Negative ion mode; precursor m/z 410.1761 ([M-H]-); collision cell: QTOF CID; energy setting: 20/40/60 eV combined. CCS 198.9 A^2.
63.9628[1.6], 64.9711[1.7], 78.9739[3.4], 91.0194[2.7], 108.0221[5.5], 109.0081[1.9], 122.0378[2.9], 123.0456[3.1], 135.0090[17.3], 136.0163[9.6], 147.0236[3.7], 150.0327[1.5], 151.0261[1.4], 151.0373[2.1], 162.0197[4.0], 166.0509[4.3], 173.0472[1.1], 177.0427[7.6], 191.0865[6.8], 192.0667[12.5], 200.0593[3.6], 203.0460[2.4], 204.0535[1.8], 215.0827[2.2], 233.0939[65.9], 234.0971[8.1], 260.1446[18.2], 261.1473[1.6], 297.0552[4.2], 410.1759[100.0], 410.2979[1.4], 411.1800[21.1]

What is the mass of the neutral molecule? 411.1828
Identify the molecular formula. C19H29N3O5S
Peak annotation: 233.0939 C12H13N2O3-, 192.0667 C10H10NO3-, 135.0090 C7H3O3-
How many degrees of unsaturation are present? 7
Moieties: amide; phenol; methoxy; sulfonamide; benzene ring; piperazine
Which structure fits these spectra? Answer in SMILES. COc1ccc(C(=O)N2CCN(S(=O)(=O)N(C)C3CCCCC3)CC2)c(O)c1
